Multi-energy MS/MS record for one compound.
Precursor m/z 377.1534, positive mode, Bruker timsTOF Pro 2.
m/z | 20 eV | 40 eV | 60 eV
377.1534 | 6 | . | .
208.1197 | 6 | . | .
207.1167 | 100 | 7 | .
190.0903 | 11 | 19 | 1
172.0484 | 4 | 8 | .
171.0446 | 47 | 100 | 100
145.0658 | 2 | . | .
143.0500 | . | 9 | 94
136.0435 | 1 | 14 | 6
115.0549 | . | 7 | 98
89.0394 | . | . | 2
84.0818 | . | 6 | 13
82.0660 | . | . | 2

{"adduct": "[M+H]+", "fragments": "190.0903 C8H16NO2S+, 171.0446 C11H7O2+, 143.0500 C10H7O+, 136.0435 C4H10NO2S+, 115.0549 C9H7+, 84.0818 C5H10N+", "formula": "C19H24N2O4S", "smiles": "CCCS(=O)(=O)N1CCC(NC(=O)c2ccc3ccccc3c2O)CC1"}
